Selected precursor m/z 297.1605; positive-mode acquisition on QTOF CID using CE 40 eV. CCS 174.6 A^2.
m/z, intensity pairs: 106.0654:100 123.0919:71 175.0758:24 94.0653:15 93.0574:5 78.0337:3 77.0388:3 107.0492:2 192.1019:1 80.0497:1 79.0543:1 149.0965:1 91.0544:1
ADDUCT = [M+H]+
CANDIDATE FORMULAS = C10H22ClFN6O (+1.5 ppm), C18H20N2O2 (+2.5 ppm), C8H21FN8OS (-3.7 ppm), C15H24ClF3 (+4.6 ppm), C15H24N2O2S (-8.9 ppm); 24 CHNOPSFCl formulas within 10 ppm
FORMULA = C18H20N2O2
PRECURSOR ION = C18H21N2O2+
FRAGMENTS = 175.0758 C11H11O2+; 123.0919 C7H11N2+; 106.0654 C7H8N+; 94.0653 C6H8N+; 93.0574 C6H7N+
SMILES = O=C(NCCc1cccnc1)c1ccc2c(c1O)CCCC2
NAME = 1-hydroxy-N-[2-(pyridin-3-yl)ethyl]-5,6,7,8-tetrahydronaphthalene-2-carboxamide
